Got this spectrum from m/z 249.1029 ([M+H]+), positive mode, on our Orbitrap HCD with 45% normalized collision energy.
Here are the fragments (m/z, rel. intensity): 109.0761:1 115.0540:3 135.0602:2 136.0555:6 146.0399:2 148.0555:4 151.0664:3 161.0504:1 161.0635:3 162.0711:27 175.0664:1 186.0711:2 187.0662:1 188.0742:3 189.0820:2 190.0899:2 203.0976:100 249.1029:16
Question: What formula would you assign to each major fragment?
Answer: 203.0976 C12H12FN2+
Question: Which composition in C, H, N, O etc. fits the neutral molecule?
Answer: C13H13FN2O2
Question: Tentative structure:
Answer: Cc1nn(-c2ccc(F)cc2)c(C)c1CC(=O)O
